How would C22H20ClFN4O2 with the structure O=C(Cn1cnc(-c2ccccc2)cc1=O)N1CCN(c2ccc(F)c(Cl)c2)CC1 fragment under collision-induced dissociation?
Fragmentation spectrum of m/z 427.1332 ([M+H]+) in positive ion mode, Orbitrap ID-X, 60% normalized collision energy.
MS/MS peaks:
dominant (above 30% of base peak): 55.0176
intermediate (5-30%): 203.0814,185.0708,213.0648,146.0598,103.0539,56.0492,184.0322
minor (below 5%): 158.0597,91.0539,54.0336,104.0491,157.0757,70.0648
